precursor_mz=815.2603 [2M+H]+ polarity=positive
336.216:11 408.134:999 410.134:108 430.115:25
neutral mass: 407.1263
formula: C17H21N5O5S
instrument: Bruker timsTOF Pro 2
collision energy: 20 eV
ccs: 277.6
